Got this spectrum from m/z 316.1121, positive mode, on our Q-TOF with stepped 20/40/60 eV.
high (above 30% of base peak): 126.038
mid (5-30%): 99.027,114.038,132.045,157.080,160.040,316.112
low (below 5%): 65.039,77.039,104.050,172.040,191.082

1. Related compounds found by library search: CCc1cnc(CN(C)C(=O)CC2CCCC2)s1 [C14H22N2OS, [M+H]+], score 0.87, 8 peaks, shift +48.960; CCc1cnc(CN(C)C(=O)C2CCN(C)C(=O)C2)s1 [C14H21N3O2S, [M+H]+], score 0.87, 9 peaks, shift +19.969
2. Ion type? [M+H]+
3. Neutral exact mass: 315.1041
4. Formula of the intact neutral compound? C16H17N3O2S
5. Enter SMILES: CCc1cnc(CN(C)C(=O)Cc2noc3ccccc23)s1
